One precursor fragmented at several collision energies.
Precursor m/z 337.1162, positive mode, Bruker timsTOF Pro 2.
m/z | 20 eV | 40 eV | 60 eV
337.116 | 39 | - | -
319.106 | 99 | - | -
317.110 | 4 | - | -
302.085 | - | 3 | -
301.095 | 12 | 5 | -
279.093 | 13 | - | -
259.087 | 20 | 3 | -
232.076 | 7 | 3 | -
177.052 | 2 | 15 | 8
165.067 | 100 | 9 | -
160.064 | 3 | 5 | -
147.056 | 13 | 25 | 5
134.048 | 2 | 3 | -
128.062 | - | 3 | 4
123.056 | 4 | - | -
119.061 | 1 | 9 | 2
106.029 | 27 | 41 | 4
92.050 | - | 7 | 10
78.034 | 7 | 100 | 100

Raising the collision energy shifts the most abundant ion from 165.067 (C8H9N2O2+) to 78.034 (C5H4N+).
1. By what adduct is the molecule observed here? [M+H]+
2. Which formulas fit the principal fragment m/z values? 319.106 C17H14F3N2O+; 301.095 C17H12F3N2+; 279.093 C17H12FN2O+; 177.052 C11H7F2+; 165.067 C8H9N2O2+; 106.029 C6H4NO+; 78.034 C5H4N+
3. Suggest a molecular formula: C17H15F3N2O2
4. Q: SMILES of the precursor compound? O=C(c1ccccn1)N1CC(O)CC1c1ccccc1C(F)(F)F
